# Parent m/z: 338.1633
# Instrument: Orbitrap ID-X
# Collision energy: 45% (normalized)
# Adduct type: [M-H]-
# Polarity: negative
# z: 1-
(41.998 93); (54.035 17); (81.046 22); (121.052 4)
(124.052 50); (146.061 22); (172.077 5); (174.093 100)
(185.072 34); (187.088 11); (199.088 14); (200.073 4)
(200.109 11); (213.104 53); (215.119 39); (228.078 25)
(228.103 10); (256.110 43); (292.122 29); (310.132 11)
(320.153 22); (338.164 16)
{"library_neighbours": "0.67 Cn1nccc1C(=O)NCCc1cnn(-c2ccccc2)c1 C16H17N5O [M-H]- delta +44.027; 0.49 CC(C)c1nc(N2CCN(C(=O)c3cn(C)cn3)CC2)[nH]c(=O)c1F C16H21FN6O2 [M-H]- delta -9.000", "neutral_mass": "339.1695", "formula": "C18H21N5O2", "fragments": "256.110 C14H14N3O2-; 213.104 C13H13N2O-; 174.093 C11H12NO-; 124.052 C5H6N3O-; 41.998 CNO-", "diagnostic_ions": "41.998 = cyanate", "groups": "amide, benzene ring, pyrazole", "smiles": "CC(=NNC(=O)c1ccn(C)n1)c1ccc(NC(=O)C2CCC2)cc1"}
